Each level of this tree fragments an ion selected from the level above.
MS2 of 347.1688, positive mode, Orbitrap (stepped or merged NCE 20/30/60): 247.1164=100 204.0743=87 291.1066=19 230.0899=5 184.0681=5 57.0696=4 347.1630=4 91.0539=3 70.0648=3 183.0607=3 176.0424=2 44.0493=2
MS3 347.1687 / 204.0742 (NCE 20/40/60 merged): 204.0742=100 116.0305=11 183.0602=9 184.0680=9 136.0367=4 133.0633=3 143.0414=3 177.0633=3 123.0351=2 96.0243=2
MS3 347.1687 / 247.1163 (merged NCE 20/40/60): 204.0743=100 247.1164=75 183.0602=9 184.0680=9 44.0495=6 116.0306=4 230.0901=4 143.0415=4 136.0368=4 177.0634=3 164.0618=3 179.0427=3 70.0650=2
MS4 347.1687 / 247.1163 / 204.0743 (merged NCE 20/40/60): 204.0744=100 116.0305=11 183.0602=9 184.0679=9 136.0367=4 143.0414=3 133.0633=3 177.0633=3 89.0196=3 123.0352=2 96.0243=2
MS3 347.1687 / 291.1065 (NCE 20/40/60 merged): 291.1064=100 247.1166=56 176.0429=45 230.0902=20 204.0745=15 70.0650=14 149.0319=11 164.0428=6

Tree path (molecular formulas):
C15H22F3N4O2+, minus C7H13NO2 gives C8H9F3N3+
C15H22F3N4O2+, minus C5H8O2 gives C10H14F3N4+, minus C2H5N gives C8H9F3N3+
C15H22F3N4O2+, minus C4H8 gives C11H14F3N4O2+
Question: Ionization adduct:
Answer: [M+H]+
Question: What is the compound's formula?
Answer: C15H21F3N4O2
Question: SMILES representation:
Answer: N1(C(=O)OC(C)(C)C)CCN(c2nc(C)cc(C(F)(F)F)n2)CC1
